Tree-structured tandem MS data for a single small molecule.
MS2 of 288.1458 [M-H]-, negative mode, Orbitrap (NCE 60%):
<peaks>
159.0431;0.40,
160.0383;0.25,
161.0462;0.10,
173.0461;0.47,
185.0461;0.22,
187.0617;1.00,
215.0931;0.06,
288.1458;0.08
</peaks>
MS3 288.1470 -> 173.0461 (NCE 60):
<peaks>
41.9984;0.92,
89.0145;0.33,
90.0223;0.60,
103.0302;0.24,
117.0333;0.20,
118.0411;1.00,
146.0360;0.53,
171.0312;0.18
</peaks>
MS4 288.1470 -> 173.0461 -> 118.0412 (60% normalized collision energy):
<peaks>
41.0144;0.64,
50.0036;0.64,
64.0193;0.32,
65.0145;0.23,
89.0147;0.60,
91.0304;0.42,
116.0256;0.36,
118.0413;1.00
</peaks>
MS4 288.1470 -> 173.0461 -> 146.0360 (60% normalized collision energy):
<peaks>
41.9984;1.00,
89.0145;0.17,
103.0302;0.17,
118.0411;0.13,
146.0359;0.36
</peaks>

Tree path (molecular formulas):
C14H18N5O2- -(C6H13NO)-> C8H5N4O- -(C2HNO)-> C6H4N3-
C14H18N5O2- -(C6H13NO)-> C8H5N4O- -(CHN)-> C7H4N3O-
formula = C14H19N5O2
smiles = COCCN1CCN(c2nccc3c(=O)[nH]cnc23)CC1
